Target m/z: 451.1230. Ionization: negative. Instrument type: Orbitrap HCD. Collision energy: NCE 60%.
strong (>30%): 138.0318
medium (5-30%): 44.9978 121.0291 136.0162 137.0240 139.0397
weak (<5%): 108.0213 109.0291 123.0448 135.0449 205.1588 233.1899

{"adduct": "[M+HCOO]-", "candidate_formulas": "C16H26N2O6S2 (+3.9 ppm), C20H22O9 (-3.9 ppm), C12H22F3N4O6P (+4.7 ppm), C18H23N4O3PS (+4.8 ppm), C21H20F2O6 (+4.9 ppm); 93 CHNOPSFCl formulas within 5 ppm", "formula": "C20H22O9", "rdbe": "10", "np_class": "Shikimates and Phenylpropanoids; Phenolic acids (C6-C1)", "name": "Nigracin", "smiles": "c1(OC2OC(COC(=O)c3ccccc3)C(O)C(O)C2O)ccc(O)cc1CO", "main_family": "Salicaceae"}
